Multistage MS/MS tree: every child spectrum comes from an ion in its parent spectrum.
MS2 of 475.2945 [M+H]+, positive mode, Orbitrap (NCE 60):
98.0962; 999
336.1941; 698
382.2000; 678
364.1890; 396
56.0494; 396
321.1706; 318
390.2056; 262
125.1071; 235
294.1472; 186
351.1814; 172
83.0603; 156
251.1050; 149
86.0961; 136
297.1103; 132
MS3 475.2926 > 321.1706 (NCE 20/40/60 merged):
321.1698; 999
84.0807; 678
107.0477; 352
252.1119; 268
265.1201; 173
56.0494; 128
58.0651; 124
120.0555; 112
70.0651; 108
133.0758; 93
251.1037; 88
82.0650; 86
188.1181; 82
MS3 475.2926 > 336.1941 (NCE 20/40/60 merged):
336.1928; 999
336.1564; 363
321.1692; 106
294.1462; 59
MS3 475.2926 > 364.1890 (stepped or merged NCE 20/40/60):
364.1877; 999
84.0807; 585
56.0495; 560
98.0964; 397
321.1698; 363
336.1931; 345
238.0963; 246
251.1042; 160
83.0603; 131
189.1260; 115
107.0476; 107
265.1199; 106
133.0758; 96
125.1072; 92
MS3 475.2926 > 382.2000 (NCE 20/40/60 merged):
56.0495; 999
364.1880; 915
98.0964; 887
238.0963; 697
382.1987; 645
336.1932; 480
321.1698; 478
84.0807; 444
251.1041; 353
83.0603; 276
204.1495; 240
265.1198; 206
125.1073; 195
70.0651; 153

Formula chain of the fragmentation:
C26H35N8O+ -(C8H13NO)-> C18H22N7+
C26H35N8O+ -(C7H13N)-> C19H22N7O+
Question: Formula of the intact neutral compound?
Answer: C26H34N8O
Question: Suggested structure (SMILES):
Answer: CC(C)N1CCN(c2ccc(Nc3ncc4cc5n(c4n3)C3(CCCCC3)CNC5=O)nc2)CC1
Question: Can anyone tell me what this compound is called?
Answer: Lerociclib
